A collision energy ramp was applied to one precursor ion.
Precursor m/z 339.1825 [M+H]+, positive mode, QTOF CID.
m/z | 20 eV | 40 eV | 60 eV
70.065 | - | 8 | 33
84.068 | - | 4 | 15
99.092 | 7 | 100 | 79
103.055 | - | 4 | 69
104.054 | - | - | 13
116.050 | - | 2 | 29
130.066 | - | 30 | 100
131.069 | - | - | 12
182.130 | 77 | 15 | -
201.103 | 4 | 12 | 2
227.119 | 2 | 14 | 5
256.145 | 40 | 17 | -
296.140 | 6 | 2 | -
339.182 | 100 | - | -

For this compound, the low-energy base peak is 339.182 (C19H23N4O2+) and the high-energy base peak is 130.066 (C9H8N+).
Fragments: 256.145 C15H18N3O+; 227.119 C14H15N2O+; 201.103 C12H13N2O+; 182.130 C9H16N3O+; 130.066 C9H8N+; 116.050 C8H6N+; 103.055 C8H7+; 99.092 C5H11N2+
Formula: C19H22N4O2
Smiles: Cc1cc(CN2CCN(C(=O)CCc3ccc(C#N)cc3)CC2)no1
